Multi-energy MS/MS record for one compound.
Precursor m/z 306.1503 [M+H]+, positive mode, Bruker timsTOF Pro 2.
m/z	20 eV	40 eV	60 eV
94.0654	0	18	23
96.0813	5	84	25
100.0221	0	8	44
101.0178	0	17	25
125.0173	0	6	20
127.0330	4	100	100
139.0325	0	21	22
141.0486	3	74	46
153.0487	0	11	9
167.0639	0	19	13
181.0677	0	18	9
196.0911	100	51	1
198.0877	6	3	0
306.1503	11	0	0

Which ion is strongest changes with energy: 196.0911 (C9H14N3S+) at the low end, 127.0330 (C5H7N2S+) at the high end.
Q: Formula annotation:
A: C13H19N7S
Q: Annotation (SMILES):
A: CC1CN(Cc2nnnn2C2CC2)CCN1c1nccs1
Q: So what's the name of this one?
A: 4-[(1-cyclopropyl-1H-1,2,3,4-tetrazol-5-yl)methyl]-2-methyl-1-(1,3-thiazol-2-yl)piperazine
